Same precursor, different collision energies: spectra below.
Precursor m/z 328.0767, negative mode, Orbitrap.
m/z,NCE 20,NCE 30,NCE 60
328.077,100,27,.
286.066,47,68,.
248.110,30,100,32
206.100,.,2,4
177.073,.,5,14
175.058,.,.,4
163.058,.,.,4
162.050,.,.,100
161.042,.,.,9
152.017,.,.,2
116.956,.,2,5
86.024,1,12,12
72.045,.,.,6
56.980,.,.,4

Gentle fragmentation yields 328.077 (C15H19ClNO3S-) as the main ion, while stronger fragmentation makes 162.050 (C10H10S-) the main ion.
{"adduct": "[M-H]-", "fragments": "286.066 C13H17ClNO2S-; 248.110 C14H18NOS-; 177.073 C11H13S-; 162.050 C10H10S-; 86.024 C3H4NO2-", "formula": "C15H20ClNO3S", "smiles": "CC(=O)N(CC(=O)O)CC1(c2ccc(Cl)s2)CCCCC1"}
